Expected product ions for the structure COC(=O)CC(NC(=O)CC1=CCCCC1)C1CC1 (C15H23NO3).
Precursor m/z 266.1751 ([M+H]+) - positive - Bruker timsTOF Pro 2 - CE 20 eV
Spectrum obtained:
**strong [> 30 %]** 85.0660 95.0866 127.0763 140.1079 144.1029 192.1393 234.1497 266.1761
